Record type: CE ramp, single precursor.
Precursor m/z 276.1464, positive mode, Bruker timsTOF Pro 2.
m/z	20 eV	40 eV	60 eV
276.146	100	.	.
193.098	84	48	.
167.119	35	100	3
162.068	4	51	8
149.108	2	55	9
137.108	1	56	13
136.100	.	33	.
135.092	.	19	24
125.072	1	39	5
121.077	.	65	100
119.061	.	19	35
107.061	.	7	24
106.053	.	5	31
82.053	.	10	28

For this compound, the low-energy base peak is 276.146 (C13H18N5O2+) and the high-energy base peak is 121.077 (C7H9N2+).
Adduct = [M+H]+
Fragments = 193.098 C10H13N2O2+, 167.119 C9H15N2O+, 162.068 C8H8N3O+, 149.108 C9H13N2+, 137.108 C8H13N2+, 136.100 C8H12N2+, 135.092 C8H11N2+, 125.072 C6H9N2O+
Formula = C13H17N5O2
Smiles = CCn1ccnc1C1OCCC1C(=O)Nc1cn[nH]c1
